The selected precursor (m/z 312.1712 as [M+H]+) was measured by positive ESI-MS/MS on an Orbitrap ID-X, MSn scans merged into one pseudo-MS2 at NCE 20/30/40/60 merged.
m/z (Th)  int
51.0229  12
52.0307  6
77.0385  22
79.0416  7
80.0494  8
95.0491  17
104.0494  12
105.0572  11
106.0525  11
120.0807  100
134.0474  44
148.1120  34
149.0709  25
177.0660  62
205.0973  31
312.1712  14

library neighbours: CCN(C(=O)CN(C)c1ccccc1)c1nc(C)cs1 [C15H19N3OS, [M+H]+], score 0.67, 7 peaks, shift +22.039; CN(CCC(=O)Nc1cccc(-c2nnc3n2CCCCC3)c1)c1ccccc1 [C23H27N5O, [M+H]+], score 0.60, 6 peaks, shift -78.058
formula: C18H21N3O2
fragments: 205.0973 C11H13N2O2+, 177.0660 C9H9N2O2+, 149.0709 C8H9N2O+, 148.1120 C10H14N+, 134.0474 C7H6N2O+, 120.0807 C8H10N+, 104.0494 C7H6N+, 77.0385 C6H5+
smiles: c1ccc(N(C)CCCNc2cccc3c2NC(=O)CO3)cc1
